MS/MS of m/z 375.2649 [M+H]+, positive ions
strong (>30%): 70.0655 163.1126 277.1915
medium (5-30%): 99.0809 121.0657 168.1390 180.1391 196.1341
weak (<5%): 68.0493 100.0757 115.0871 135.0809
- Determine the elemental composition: C22H34N2O3
- Major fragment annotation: 277.1915 C16H25N2O2+; 168.1390 C10H18NO+; 163.1126 C11H15O+; 121.0657 C8H9O+; 70.0655 C4H8N+
- Rings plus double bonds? 7
- Top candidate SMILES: COc1ccc(C(C)(C)CNC(=O)C2CCCN2C(=O)CC(C)(C)C)cc1
- What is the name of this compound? 1-(3,3-dimethylbutanoyl)-N-[2-(4-methoxyphenyl)-2-methylpropyl]pyrrolidine-2-carboxamide
- Which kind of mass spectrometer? Bruker timsTOF Pro 2
- Energy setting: 40 eV
- CCS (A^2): 193.4
